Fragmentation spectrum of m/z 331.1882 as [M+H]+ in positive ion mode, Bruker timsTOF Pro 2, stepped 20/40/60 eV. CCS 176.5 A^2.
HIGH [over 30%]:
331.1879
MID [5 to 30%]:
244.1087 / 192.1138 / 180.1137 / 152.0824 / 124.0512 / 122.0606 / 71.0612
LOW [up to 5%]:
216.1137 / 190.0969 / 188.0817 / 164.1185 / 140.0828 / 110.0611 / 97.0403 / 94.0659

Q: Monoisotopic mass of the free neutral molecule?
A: 330.1804
Q: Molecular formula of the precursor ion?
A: C16H23N6O2+
Q: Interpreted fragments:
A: 192.1138 C10H14N3O+, 180.1137 C9H14N3O+, 164.1185 C9H14N3+, 152.0824 C7H10N3O+, 140.0828 C6H10N3O+, 124.0512 C5H6N3O+, 97.0403 C4H5N2O+
Q: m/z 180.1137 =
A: C9H14N3O+
Q: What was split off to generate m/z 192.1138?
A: C6H9N3O
Q: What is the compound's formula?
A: C16H22N6O2
Q: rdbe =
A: 9
Q: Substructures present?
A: pyrrolidine, pyrimidine
Q: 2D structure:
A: CCn1ccnc(N2CCC(c3cc(O)nc(N(C)C)n3)C2)c1=O
